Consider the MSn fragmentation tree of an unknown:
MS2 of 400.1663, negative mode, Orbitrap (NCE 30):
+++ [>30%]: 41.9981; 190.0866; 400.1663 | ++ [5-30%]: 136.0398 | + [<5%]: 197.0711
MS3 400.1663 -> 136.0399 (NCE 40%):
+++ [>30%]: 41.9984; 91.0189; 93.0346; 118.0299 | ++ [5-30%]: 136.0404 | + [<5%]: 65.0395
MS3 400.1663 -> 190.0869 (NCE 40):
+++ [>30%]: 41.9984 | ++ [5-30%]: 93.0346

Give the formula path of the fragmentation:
C24H22N3O3- -(C17H16N2O)-> C7H6NO2-
C24H22N3O3- -(C13H10N2O)-> C11H12NO2-
Question: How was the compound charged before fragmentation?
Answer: [M-H]-
Question: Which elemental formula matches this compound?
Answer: C24H23N3O3
Question: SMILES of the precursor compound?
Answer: O=C(Nc1ccc(CNC(=O)c2ccccc2OCC2CC2)cc1)c1ccncc1
